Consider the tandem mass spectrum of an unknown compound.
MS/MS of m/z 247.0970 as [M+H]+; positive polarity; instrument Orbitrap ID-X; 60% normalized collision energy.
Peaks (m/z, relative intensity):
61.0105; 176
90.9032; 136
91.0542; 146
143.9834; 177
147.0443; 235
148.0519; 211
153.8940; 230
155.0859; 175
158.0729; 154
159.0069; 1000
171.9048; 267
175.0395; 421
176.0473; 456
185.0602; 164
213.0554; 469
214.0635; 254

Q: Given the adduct [M+H]+, what is the neutral mass? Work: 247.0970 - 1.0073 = 246.0897 Da.
A 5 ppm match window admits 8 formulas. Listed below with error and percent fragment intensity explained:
C7H14N6O2S -0.7 ppm, 48%
C14H14O4 +2.1 ppm, 47%
C12H16F2OS +3.0 ppm, 41%
Coverage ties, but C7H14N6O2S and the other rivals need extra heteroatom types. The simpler C14H14O4 is right (+2.1 ppm; RDBE 8).
Interpretation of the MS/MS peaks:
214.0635 C13H10O3+, loss of CH5O
213.0554 C13H9O3+, loss of CH6O
185.0602 C12H9O2+, loss of C2H6O2
176.0473 C10H8O3+, loss of C4H7O
175.0395 C10H7O3+, loss of C4H8O
158.0729 C11H10O+, loss of C3H5O3
148.0519 C9H8O2+, loss of C5H7O2
147.0443 C9H7O2+, loss of C5H8O2
91.0542 C7H7+, loss of C7H8O4; benzyl/tropylium
The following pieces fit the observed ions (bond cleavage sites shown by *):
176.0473 *Cc1cc2ccc(=O)oc2cc1O*
175.0395 *Cc1cc2ccc(=O)oc2cc1O*
147.0443 *c1cc2ccc(=O)oc2cc1*
Compound: Decursinol. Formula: C14H14O4. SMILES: CC1(C)Oc2cc3oc(=O)ccc3cc2CC1O.
What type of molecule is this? Pyranocoumarins
Organisms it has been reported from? Angelica gigas, Phlojodicarpus villosus
